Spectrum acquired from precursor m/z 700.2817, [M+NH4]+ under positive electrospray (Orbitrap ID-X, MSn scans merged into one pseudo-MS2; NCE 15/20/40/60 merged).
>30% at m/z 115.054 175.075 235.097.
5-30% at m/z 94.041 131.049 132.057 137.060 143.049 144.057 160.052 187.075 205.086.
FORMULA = C32H42O16
NP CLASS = Shikimates and Phenylpropanoids / Lignans
SMILES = COc1cc(C2OCC3C(c4ccc(OC5OC(CO)C(O)C(O)C5O)c(OC)c4)OCC23)ccc1OC1OC(CO)C(O)C(O)C1O
NAME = Pinoresinol diglucoside
REPORTED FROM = Eucommia ulmoides, Sedum sarmentosum, Eleutherococcus senticosus
